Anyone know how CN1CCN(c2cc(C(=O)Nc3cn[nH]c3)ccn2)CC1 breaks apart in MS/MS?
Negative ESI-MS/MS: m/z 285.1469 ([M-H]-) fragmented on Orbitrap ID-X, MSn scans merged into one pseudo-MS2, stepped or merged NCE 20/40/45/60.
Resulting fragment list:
41.998 (6)  93.046 (2)  107.062 (3)
108.020 (65)  176.119 (5)  285.147 (100)
